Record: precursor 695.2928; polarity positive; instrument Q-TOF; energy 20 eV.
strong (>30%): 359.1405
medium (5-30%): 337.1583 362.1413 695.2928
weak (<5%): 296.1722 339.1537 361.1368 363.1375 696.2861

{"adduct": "[2M+Na]+", "formula": "C17H24N2O3S"}
